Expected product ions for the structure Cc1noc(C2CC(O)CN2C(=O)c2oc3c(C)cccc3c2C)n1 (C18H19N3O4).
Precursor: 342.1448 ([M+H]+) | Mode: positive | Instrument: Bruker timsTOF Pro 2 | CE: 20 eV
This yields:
68.0498,0.03 83.0244,0.02 173.0605,1.00 196.0721,0.11 258.1127,0.29 342.1450,0.18
